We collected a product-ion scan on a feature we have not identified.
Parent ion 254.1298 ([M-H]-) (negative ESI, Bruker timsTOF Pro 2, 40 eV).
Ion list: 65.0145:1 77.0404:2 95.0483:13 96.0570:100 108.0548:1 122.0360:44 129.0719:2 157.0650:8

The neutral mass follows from [M-H]- as 254.1298 + 1.0073 = 255.1371 Da.
Taking C15H17N3O from the 11 candidates at 10 ppm (-0.3 ppm error, RDBE 9).
Assign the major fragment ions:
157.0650 C11H9O-, loss of C4H7N3
122.0360 C5H4N3O-, loss of C10H12
96.0570 C4H6N3-, loss of C11H10O
Substructures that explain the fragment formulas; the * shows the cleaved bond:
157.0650 *C(=O)CC1CC1c1ccccc1
122.0360 *C(=O)Nc1cc(C)n[nH]1
96.0570 *Nc1cc(C)n[nH]1
Structure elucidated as Cc1cc(NC(=O)CC2CC2c2ccccc2)[nH]n1; its formula is C15H17N3O.
